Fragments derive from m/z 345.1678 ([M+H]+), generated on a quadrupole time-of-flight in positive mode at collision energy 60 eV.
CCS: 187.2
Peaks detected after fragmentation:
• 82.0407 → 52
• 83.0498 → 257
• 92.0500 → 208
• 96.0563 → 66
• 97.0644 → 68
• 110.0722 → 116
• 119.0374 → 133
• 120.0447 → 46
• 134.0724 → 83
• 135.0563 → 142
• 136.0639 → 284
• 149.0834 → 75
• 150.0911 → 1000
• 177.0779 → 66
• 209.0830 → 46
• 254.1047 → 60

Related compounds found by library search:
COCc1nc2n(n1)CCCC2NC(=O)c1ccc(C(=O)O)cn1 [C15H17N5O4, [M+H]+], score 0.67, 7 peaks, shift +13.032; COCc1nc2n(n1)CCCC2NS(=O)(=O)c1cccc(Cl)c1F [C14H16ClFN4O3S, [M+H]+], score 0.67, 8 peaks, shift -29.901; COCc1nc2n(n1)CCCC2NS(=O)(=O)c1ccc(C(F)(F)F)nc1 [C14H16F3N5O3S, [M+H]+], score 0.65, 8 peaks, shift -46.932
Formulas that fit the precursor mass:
C13H29O8P (+1.5 ppm), C24H24S (+1.9 ppm), C15H28Cl2F2N2 (+2.2 ppm), C16H20N6O3 (+2.4 ppm), C11H29ClN6S2 (+6.3 ppm); 57 CHNOPSFCl formulas within 10 ppm
Formula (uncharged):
C16H20N6O3
Suggested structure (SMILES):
COCc1nc2n(n1)CCCC2NC(=O)c1cc(C)c(C(N)=O)cn1
Q: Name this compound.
N2-[2-(methoxymethyl)-5H,6H,7H,8H-[1,2,4]triazolo[1,5-a]pyridin-8-yl]-4-methylpyridine-2,5-dicarboxamide
